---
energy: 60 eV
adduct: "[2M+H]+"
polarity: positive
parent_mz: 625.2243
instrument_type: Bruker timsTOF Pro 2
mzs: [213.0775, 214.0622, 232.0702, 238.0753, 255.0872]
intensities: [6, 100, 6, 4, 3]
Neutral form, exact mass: 312.1083
Candidate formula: C13H12N8O2
Can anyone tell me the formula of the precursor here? C26H25N16O4+
functional_groups: amide, benzene ring, pyrazole
Enter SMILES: NC(=O)c1cc(C(=O)NCc2nnn[nH]2)nn1-c1ccccc1
